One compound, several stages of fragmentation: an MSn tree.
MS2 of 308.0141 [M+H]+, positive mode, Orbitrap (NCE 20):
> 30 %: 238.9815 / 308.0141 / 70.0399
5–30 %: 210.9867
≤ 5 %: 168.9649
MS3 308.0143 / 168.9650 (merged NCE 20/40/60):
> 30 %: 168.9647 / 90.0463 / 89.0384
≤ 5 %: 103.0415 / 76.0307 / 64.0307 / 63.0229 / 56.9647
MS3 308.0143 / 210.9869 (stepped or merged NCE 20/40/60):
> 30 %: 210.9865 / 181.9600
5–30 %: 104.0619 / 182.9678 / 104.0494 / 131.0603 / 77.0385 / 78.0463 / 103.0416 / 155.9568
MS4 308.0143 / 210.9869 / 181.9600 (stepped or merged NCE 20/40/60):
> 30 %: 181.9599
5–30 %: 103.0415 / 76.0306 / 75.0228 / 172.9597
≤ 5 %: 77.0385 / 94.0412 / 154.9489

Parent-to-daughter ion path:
C11H11BrN5O+, minus C3H3N3O gives C8H8BrN2+, minus CH3N gives C7H5BrN+
Question: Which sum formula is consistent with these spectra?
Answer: C11H10BrN5O
Question: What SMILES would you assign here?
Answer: O=C(Cn1cncn1)NN=Cc1cccc(Br)c1
